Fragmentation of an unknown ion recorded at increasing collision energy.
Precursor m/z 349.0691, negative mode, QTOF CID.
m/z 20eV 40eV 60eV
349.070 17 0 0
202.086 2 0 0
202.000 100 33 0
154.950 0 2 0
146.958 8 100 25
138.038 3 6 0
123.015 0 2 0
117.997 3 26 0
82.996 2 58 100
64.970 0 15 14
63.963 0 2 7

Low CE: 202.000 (C7H8NO2S2-) most intense. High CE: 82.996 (C4H3S-) most intense.
PRECURSOR_TYPE: [M-H]-
Peak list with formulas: 202.000 C7H8NO2S2-, 146.958 C4H3O2S2-, 117.997 C3H4NO2S-, 82.996 C4H3S-, 64.970 HO2S-
Molecular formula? C16H18N2O3S2
What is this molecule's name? 3-(cyclopropylsulfamoyl)-N-(2,3-dimethylphenyl)thiophene-2-carboxamide
Candidate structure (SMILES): Cc1cccc(NC(=O)c2sccc2S(=O)(=O)NC2CC2)c1C
